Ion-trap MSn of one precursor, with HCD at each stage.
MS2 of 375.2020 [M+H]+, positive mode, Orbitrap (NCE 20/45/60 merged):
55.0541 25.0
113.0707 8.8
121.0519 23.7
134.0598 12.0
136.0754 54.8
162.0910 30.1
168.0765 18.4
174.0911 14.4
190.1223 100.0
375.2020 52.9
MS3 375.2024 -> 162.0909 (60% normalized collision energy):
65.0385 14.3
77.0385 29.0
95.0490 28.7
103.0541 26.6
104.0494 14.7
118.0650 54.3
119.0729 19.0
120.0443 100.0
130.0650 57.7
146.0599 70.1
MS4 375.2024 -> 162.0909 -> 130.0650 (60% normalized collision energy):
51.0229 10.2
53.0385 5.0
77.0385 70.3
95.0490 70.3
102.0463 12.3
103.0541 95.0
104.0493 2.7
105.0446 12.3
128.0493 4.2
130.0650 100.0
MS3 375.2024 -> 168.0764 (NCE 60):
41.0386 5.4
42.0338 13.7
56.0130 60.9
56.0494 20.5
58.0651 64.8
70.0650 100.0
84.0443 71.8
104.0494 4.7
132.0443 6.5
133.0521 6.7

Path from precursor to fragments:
C19H27N4O4+ -(C9H15N3O3)-> C10H12NO+ -(CH4O)-> C9H8N+
C19H27N4O4+ -(C12H17NO2)-> C7H10N3O2+
{"formula": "C19H26N4O4", "smiles": "COc1ccccc1N1CCC(NC(=O)CN2C(=O)NC(C)(C)C2=O)CC1"}
